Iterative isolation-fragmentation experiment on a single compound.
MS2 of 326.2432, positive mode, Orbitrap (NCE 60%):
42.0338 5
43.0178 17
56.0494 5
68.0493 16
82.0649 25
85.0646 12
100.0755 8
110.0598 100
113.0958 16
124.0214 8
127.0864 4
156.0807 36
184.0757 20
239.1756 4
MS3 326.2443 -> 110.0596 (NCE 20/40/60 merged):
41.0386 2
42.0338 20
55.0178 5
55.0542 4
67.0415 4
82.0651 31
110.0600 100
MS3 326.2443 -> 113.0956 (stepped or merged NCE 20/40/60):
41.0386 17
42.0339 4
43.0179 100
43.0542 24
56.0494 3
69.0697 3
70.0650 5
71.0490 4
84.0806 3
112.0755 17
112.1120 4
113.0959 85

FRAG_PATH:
C17H32N3O3+ -(C11H24N2O2)-> C6H8NO+
C17H32N3O3+ -(C10H19N3O2)-> C7H13O+
Q: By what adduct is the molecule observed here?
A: [M+H]+
Q: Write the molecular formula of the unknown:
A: C17H31N3O3
Q: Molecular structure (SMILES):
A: C1COC(C)(C(C)NC2CC(=O)N(CCN3CCOCC3)C2)C1
